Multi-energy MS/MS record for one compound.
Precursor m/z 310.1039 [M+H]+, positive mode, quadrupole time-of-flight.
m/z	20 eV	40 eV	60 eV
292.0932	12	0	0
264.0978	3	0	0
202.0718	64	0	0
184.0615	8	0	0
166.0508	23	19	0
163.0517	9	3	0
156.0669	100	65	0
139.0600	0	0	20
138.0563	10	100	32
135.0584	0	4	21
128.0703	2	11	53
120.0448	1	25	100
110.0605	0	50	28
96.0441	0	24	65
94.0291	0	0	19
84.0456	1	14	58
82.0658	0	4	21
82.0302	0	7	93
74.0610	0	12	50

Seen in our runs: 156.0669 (C7H10NO3+) tops the low-energy scan, 120.0448 (C7H6NO+) tops the high-energy scan.
Main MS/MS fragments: 292.0932 C13H14N3O5+; 156.0669 C7H10NO3+; 138.0563 C7H8NO2+; 128.0703 C6H10NO2+; 120.0448 C7H6NO+; 110.0605 C6H8NO+; 96.0441 C5H6NO+; 94.0291 C5H4NO+
Predicted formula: C13H15N3O6
Record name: 3-{3-[3-(furan-2-yl)-1,2,4-oxadiazol-5-yl]propanamido}-2-hydroxy-2-methylpropanoic acid
Putative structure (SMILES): n1oc(CCC(=O)NCC(C)(O)C(=O)O)nc1-c1ccco1
